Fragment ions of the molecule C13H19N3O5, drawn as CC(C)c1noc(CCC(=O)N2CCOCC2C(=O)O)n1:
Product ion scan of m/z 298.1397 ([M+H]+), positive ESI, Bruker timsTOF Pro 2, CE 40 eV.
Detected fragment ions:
Low abundance (up to 5%):
95.062 / 168.061
Less abundant (5 to 30%):
167.083 / 132.065 / 100.040 / 97.042
Abundant (over 30%):
125.035 / 86.060
